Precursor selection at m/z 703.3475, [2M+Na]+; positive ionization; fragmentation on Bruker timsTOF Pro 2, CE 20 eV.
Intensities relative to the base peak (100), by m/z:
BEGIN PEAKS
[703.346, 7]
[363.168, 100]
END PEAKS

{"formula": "C20H24N2O3"}
